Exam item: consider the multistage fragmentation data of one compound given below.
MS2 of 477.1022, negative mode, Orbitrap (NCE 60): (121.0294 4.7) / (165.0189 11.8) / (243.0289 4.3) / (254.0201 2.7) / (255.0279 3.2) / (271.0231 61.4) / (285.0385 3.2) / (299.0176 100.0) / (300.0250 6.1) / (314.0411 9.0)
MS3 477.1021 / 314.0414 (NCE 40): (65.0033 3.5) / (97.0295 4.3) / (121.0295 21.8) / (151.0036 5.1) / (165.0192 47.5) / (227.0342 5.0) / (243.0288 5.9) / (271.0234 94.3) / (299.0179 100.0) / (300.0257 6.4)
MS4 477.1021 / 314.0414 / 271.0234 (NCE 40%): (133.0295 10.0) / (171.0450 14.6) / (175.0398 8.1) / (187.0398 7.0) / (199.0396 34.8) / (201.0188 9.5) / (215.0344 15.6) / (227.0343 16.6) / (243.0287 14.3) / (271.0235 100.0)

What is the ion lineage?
C22H21O12-, minus C6H11O5 gives C16H10O7-, minus C2H3O gives C14H7O6-
- By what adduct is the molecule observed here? [M-H]-
- Neutral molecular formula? C22H22O12
- SMILES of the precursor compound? OCC1OC(Oc2c(-c3ccc(O)c(O)c3)oc3cc(OC)cc(O)c3c2=O)C(O)C(O)C1O
- Name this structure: Rhamnetin 3-O-
